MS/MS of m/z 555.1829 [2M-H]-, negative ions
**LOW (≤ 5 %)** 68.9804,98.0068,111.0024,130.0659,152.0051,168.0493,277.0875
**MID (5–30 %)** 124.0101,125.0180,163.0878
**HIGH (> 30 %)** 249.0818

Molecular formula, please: C11H14N6OS. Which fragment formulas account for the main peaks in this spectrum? 277.0875 C11H13N6OS-, 152.0051 C4H2N5S-, 125.0180 C5H5N2S-, 124.0101 C5H4N2S-, 68.9804 C3HS-. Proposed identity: 2-cyclopropyl-N-{[4-(2H-1,2,3,4-tetrazol-5-yl)-1,3-thiazol-2-yl]methyl}propanamide. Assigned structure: CC(C(=O)NCc1nc(-c2nn[nH]n2)cs1)C1CC1. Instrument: Bruker timsTOF Pro 2. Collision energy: 60 eV. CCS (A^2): 231.4.
